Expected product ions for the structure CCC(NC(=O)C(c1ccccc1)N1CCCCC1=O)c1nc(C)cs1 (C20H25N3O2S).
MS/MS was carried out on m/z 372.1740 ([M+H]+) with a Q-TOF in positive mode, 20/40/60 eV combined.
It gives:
{188.108 100 = C12H14NO+; 216.103 73 = C13H14NO2+; 91.055 11 = C7H7+; 160.113 11 = C11H14N+; 82.066 7 = C5H8N+; 117.071 4 = C9H9+; 372.175 4 = C20H26N3O2S+; 143.087 3 = C11H11+; 145.102 3 = C11H13+; 145.066 2 = C10H9O+}
Collision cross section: 185.8
